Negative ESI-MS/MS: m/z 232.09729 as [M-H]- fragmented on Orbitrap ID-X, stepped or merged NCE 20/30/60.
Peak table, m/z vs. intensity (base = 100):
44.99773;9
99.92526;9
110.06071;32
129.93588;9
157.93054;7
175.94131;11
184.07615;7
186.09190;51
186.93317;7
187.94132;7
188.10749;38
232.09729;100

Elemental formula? C13H15NO3
Which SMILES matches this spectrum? O=C(O)C1CCCCN1C(=O)c1ccccc1
